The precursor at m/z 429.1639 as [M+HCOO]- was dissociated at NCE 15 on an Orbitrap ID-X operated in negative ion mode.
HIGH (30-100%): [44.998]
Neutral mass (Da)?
384.1661
Precursor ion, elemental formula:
C20H24F3N2O5-
Elemental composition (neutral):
C19H23F3N2O3
Does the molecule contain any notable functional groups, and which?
amide; benzene ring; piperidine; trifluoromethyl
Canonical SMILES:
CC(Oc1ccccc1C(F)(F)F)C(=O)N1CCC(NC(=O)C2CC2)CC1
